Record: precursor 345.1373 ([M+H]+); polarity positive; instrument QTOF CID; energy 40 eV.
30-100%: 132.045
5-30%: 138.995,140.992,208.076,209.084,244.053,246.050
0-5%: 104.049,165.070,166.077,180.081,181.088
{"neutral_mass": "344.1292", "formula": "C19H21ClN2O2", "groups": "amide, secondary amine, benzene ring, aryl chloride", "smiles": "O=C(Nc1cccc(CNC2CCCOC2)c1)c1ccccc1Cl"}
